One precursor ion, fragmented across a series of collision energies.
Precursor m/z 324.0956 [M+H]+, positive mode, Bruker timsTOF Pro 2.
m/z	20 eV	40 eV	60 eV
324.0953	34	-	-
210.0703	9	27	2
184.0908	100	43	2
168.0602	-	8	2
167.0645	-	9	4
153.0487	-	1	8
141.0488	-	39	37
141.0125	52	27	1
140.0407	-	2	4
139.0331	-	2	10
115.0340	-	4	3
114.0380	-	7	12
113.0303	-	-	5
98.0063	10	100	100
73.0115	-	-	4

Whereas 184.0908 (C8H14N3S+) is the most intense fragment under gentle conditions, 98.0063 (C4H4NS+) prevails under harsh ones.
1. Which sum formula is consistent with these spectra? C13H17N5OS2
2. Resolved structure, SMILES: N(Cc1nccs1)C(=O)N1CCN(c2nc(C)cs2)CC1
